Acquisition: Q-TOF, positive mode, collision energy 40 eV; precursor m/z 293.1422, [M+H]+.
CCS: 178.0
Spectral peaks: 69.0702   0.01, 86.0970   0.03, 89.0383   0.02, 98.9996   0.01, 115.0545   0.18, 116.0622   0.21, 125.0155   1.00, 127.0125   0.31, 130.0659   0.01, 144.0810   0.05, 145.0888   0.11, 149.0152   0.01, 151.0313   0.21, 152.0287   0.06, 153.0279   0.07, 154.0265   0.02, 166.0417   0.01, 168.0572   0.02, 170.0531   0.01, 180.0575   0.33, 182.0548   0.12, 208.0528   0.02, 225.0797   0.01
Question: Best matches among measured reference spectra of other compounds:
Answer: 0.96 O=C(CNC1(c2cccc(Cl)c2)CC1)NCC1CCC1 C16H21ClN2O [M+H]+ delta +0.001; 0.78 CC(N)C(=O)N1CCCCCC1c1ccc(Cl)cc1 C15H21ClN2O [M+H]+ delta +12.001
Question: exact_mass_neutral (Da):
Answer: 292.1342
Question: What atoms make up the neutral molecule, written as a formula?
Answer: C16H21ClN2O
Question: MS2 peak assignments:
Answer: 180.0575 C10H11ClN+, 151.0313 C9H8Cl+, 145.0888 C10H11N+, 144.0810 C10H10N+, 125.0155 C7H6Cl+, 116.0622 C9H8+, 115.0545 C9H7+
Question: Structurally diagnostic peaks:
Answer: 125.0155 = chlorobenzyl
Question: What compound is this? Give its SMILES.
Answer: O=C(CNC1(c2cccc(Cl)c2)CC1)NC1CCCC1
